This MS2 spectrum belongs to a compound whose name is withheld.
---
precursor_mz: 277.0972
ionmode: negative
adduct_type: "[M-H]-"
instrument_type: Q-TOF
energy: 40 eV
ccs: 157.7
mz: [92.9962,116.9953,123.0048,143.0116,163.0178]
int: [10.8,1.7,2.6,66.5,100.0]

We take [M-H]-, so the intact neutral weighs 277.0972 + 1.0073 = 278.1045 Da.
Taking C12H14F4N2O from the 26 candidates at 10 ppm (+0.9 ppm error, RDBE 5).
Explaining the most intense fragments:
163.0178 C7H3F4-, loss of C5H10N2O
143.0116 C7H2F3-, loss of C5H11FN2O
Portions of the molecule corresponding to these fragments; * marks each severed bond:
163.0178 *c1cc(F)cc(C(F)(F)F)c1
Identified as CC(CN)N(C)C(=O)c1cc(F)cc(C(F)(F)F)c1 (molecular formula C12H14F4N2O).
